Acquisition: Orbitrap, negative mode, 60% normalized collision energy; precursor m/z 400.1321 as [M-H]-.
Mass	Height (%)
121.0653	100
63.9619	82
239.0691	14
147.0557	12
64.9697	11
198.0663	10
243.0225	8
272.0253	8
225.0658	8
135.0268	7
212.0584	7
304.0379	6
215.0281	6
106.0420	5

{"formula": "C20H23N3O4S", "precursor_ion": "C20H22N3O4S-", "name": "N-cycloheptyl-11-methyl-10-oxo-10,11-dihydropyrido[3,2-b][1,4]benzoxazepine-8-sulfonamide", "smiles": "CN1C(=O)c2cc(S(=O)(=O)NC3CCCCCC3)ccc2Oc2cccnc21"}
